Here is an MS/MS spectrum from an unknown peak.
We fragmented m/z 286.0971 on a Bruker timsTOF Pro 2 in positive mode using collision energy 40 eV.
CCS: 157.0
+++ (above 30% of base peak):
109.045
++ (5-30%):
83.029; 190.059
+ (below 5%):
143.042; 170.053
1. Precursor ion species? [M+H]+
2. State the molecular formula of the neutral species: C13H11F4N3
3. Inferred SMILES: Cc1cc(C(F)(F)F)nc(NCc2ccccc2F)n1
